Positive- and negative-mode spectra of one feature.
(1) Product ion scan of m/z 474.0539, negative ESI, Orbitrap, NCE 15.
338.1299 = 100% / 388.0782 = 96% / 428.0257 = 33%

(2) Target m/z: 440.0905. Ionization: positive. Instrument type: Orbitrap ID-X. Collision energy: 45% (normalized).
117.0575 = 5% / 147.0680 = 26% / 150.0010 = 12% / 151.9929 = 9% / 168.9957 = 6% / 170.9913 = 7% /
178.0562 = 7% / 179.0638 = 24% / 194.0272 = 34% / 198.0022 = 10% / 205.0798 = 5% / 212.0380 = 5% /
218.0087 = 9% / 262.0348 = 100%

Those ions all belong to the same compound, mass 439.0845 from 474.0539 as [M+Cl]-; 439.0832 from 440.0905 as [M+H]+.
{"formula": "C19H19F2N3O3S2", "fragments": "from the [M+H]+ precursor, 262.0348 C10H10F2NO3S+; 194.0272 C9H8NO2S+; 179.0638 C9H11N2S+; 150.0010 C7H4NOS+; 147.0680 C9H9NO+", "smiles": "Cc1nn(CCNC(=O)c2ccccc2S(=O)(=O)C(F)F)c(C)c1-c1ccsc1"}
